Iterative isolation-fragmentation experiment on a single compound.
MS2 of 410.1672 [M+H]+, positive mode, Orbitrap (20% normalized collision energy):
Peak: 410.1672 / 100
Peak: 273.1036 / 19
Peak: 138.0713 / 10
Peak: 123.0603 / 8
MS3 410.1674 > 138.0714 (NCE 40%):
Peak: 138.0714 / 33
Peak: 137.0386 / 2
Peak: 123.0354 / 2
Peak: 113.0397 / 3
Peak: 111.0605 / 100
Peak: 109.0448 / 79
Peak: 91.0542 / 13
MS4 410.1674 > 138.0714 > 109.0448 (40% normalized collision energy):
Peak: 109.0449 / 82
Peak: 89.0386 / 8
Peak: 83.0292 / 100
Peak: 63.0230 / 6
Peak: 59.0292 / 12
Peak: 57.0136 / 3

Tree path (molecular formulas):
C23H22F2N3O2+ -(C15H13FN2O2)-> C8H9FN+ -(CH3N)-> C7H6F+
Question: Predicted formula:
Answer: C23H21F2N3O2
Question: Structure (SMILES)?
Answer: Cc1cc(CNC(=O)c2cncc(C(=O)NCc3ccc(F)c(C)c3)c2)ccc1F
